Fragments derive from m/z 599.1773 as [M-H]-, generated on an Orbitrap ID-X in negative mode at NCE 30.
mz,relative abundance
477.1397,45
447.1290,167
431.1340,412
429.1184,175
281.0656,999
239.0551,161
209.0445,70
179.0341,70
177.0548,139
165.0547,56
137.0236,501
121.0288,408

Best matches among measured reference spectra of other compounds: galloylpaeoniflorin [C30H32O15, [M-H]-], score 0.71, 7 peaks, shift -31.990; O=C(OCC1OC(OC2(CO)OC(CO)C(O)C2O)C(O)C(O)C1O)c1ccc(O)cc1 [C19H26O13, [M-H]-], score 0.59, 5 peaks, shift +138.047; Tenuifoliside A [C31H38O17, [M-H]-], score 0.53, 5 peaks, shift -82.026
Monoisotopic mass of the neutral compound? 600.1843
Which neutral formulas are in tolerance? C30H32O13 (+0.5 ppm), C24H41O11PS2 (+3.0 ppm), C30H31F6O4P (-3.1 ppm); 417 CHNOPSFCl formulas within 5 ppm
What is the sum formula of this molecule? C30H32O13
Major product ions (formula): 447.1290 C22H23O10-; 431.1340 C22H23O9-; 429.1184 C22H21O9-; 281.0656 C13H13O7-; 239.0551 C11H11O6-; 177.0548 C10H9O3-; 137.0236 C7H5O3-; 121.0288 C7H5O2-
How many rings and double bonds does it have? 15
Identify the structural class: Prenol lipids
Classify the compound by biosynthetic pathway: Terpenoids > Monoterpenoids
SMILES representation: CC12CC3(O)OC(O1)C1(COC(=O)c4ccccc4)C3CC21OC1OC(COC(=O)c2ccc(O)cc2)C(O)C(O)C1O
Name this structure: mudanpioside C
Family-level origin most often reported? Paeoniaceae
